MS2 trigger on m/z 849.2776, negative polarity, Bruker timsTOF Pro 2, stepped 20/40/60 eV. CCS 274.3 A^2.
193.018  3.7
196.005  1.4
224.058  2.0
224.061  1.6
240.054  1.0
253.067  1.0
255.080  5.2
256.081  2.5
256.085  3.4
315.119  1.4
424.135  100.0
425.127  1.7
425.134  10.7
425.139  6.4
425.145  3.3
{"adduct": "[2M-H]-", "formula": "C22H23N3O4S", "fragments": "255.080 C11H15N2O3S-", "name": "2-{1-[3-(dimethylsulfamoyl)phenyl]-N-methylformamido}-N-(naphthalen-1-yl)acetamide", "smiles": "CN(CC(=O)Nc1cccc2ccccc12)C(=O)c1cccc(S(=O)(=O)N(C)C)c1"}
